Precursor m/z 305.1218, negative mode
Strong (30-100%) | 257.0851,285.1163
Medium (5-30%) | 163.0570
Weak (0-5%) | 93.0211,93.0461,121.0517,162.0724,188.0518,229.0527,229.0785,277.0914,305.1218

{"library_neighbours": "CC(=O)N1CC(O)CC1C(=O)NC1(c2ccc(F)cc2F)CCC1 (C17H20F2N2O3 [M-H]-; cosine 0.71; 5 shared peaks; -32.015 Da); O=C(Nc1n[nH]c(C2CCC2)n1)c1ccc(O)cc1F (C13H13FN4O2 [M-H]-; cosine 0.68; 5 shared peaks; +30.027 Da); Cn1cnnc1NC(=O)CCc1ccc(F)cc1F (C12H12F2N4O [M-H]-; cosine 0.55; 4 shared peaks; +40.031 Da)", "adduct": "[M-H]-", "neutral_mass": "306.1292", "formula": "C15H16F2N4O", "fragments": "285.1163 C15H14FN4O-, 257.0851 C13H10FN4O-, 93.0211 C3HN4-", "smiles": "CCn1nncc1C(=O)NC1(c2ccc(F)cc2F)CCC1", "instrument": "Bruker timsTOF Pro 2", "collision_energy": "20 eV", "ccs": "168.4"}
